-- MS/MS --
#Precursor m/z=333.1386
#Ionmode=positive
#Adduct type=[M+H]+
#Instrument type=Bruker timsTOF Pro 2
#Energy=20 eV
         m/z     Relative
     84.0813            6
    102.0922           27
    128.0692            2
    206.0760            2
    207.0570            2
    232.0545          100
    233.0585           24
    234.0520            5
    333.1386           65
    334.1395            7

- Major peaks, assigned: 232.0545 C11H10N3OS+; 102.0922 C5H12NO+; 84.0813 C5H10N+
- Can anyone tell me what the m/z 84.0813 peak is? C5H10N+
- The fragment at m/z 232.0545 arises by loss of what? C5H11NO
- Diagnostic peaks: 84.0813 = tetrahydropyridinium (piperidine type)
- What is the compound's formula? C16H20N4O2S
- Sum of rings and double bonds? 9
- SMILES: CSc1cnn(-c2ccccc2)c1NC(=O)N1CCC(O)CC1
